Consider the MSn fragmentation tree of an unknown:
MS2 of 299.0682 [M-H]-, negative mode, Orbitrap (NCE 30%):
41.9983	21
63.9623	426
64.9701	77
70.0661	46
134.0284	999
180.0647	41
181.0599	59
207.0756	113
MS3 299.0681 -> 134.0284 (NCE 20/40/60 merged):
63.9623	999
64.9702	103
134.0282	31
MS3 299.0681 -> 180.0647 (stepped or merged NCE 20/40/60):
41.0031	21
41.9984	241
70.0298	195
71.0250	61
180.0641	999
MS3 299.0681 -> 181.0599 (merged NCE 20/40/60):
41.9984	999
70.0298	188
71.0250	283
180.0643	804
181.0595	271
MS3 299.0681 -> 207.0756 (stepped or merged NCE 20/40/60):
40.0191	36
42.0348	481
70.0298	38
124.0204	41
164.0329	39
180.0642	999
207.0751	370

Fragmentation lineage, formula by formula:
C10H14F3N2O3S- -(C6H6F3NO)-> C4H8NO2S-
C10H14F3N2O3S- -(C3H5NO2S)-> C7H9F3NO-
C10H14F3N2O3S- -(C4H6O2S)-> C6H8F3N2O-
C10H14F3N2O3S- -(C2H4O2S)-> C8H10F3N2O-
- Formula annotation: C10H15F3N2O3S
- Structure, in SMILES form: O=C(NCC1(C(F)(F)F)CC1)N1CCS(=O)(=O)CC1
